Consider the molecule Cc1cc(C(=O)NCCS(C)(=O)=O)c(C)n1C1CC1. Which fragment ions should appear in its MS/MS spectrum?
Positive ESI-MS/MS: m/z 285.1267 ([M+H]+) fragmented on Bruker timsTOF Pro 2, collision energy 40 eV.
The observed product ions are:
Strong (over 30%): [162.092]
Medium (5 to 30%): [91.055; 121.053; 122.059; 134.098]
Weak (up to 5%): [93.071; 119.073; 120.082]
Ion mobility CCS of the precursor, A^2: 237.4
